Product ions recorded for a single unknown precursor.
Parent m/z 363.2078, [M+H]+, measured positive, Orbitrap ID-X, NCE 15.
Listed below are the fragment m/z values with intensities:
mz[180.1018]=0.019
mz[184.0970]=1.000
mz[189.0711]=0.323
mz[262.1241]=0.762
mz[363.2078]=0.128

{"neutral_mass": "362.2006", "precursor_ion": "C20H28FN2O3+", "fragments": "262.1241 C15H17FNO2+; 189.0711 C12H10FO+; 184.0970 C9H14NO3+", "formula": "C20H27FN2O3", "rdbe": "8", "groups": "amide, alcohol, benzene ring, piperidine, aryl fluoride", "smiles": "CC1Cc2cc(F)ccc2C(C)N1C(=O)CCC(=O)N1CCC(O)CC1"}
